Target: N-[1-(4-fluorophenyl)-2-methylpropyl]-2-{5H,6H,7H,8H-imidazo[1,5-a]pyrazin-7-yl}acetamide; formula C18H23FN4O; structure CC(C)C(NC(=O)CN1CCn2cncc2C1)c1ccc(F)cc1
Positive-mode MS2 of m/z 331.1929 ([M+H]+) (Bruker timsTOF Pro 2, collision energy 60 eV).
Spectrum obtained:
strong (>30%): 109.046 [C7H6F+]
medium (5-30%): 81.045 83.030 83.061 [C4H7N2+] 95.061 122.072
weak (<5%): 103.055 109.077 123.061 136.088
CCS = 177.4
